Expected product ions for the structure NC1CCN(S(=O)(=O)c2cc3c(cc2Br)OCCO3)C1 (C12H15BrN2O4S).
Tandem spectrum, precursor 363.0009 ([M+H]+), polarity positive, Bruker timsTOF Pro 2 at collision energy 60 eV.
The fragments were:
m/z (Th) | height | annotation
----- | ----- | -----
106.005 | 4 | 
128.935 | 5 | 
134.037 | 10 | C8H6O2+
156.929 | 44 | C5H2BrO+
184.924 | 100 | C6H2BrO2+
212.955 | 36 | C8H6BrO2+
228.949 | 3 | 
